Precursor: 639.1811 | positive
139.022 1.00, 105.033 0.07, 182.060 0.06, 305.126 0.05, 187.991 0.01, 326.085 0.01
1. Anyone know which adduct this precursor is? [2M+H]+
2. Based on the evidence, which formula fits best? C16H17NO4S
3. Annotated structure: Cc1cc(C(=O)NCCOc2ccc(C(=O)O)cc2)c(C)s1
4. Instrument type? Bruker timsTOF Pro 2
5. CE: 60 eV
6. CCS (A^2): 274.2
